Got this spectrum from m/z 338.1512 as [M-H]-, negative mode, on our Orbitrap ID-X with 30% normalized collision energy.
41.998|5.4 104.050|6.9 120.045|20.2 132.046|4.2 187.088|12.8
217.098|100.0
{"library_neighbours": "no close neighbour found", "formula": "C19H21N3O3", "smiles": "c1cccc(C(=O)NC(Cc2cccnc2)C(=O)NC2CCOC2)c1"}
